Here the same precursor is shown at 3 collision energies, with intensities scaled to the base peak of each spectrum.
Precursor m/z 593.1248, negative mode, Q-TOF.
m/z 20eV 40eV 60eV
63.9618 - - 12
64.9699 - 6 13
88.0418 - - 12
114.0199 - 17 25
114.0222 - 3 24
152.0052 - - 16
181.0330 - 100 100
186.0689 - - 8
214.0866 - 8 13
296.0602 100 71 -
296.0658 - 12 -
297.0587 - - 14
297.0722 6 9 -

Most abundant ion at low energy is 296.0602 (C13H14NO5S-); at high energy it is 181.0330 (C9H9O2S-).
Adduct	[2M-H]-
Fragments	296.0602 C13H14NO5S-, 181.0330 C9H9O2S-, 114.0199 C4H4NO3-, 88.0418 C3H6NO2-, 64.9699 HO2S-, 63.9618 O2S-
Formula	C13H15NO5S
Smiles	O=C(O)C1(O)CN(S(=O)(=O)C2Cc3ccccc3C2)C1
Name	1-(2,3-dihydro-1H-indene-2-sulfonyl)-3-hydroxyazetidine-3-carboxylic acid
